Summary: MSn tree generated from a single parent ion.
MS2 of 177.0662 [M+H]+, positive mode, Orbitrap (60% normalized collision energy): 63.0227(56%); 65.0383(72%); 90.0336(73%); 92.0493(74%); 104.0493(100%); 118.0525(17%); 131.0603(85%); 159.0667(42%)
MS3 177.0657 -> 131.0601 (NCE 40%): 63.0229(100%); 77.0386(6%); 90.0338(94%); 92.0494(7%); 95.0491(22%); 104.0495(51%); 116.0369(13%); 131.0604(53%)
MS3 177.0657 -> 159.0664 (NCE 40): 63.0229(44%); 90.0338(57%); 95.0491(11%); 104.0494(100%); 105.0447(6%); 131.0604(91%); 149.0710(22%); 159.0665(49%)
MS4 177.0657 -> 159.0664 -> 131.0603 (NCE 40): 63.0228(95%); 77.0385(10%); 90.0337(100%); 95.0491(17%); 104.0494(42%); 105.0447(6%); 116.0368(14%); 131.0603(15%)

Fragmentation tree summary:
C9H9N2O2+ -(CH2O2)-> C8H7N2+
FORMULA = C9H8N2O2
SMILES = Cn1cnc2cccc(C(=O)O)c21
